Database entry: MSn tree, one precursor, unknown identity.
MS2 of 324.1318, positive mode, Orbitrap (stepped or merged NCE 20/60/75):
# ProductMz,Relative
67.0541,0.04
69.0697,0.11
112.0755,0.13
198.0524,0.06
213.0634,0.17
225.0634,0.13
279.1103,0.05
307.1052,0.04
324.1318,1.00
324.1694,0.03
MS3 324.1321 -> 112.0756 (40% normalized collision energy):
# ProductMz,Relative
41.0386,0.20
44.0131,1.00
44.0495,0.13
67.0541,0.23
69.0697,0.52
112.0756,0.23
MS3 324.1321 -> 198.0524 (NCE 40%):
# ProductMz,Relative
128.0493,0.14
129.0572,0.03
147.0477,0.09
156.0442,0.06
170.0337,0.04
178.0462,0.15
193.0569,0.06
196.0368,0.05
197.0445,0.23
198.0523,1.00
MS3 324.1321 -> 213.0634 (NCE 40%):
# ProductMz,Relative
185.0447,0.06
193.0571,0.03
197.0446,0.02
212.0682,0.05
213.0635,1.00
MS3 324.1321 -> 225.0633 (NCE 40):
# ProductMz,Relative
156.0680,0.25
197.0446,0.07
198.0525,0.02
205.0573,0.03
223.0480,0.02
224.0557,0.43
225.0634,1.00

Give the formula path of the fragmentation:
C16H17F3N3O+ -(C10H7F3N2)-> C6H10NO+
C16H17F3N3O+ -(C6H10N2O)-> C10H7F3N+
C16H17F3N3O+ -(C6H9NO)-> C10H8F3N2+
C16H17F3N3O+ -(C5H9NO)-> C11H8F3N2+
adduct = [M+H]+
formula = C16H16F3N3O
smiles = NC(=O)C1CCN(c2ccnc3cc(C(F)(F)F)ccc23)CC1
